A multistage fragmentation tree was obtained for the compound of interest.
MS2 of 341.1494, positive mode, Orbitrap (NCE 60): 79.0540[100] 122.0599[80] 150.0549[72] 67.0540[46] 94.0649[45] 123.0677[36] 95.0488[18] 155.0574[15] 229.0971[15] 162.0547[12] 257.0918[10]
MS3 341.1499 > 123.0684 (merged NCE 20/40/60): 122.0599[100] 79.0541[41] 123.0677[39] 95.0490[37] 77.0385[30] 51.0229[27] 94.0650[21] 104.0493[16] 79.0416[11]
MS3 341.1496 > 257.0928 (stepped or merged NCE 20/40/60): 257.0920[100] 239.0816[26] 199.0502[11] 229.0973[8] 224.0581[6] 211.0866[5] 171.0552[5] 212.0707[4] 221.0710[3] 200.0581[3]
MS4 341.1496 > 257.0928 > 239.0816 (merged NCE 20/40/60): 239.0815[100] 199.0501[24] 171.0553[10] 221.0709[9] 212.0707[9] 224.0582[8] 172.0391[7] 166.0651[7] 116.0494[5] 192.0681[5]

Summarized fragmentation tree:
C19H21N2O4+ -(C12H12NO3)-> C7H9NO+
C19H21N2O4+ -(C5H8O)-> C14H13N2O3+ -(H2O)-> C14H11N2O2+
Give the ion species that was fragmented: [M+H]+
Identify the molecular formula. C19H20N2O4
What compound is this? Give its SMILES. CCc1cc(C(=O)Nc2ccc3c(c2)OC2(CCCC2)O3)cc(=O)[nH]1
